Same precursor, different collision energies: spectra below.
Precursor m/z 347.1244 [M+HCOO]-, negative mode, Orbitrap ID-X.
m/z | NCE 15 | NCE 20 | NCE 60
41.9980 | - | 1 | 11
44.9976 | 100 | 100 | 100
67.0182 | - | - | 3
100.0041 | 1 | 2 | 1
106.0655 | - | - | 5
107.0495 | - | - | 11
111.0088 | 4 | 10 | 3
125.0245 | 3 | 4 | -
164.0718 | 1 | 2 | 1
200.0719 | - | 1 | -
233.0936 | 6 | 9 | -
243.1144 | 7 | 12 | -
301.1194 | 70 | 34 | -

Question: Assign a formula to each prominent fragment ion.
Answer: 301.1194 C16H17N2O4-, 243.1144 C14H15N2O2-, 107.0495 C7H7O-, 41.9980 CNO-
Question: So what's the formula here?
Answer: C16H18N2O4
Question: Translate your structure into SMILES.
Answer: Cc1ccc(OCC(=O)NCCNC(=O)c2ccco2)cc1
Question: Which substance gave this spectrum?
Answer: N-(2-{[2-(4-methylphenoxy)acetyl]amino}ethyl)-2-furamide
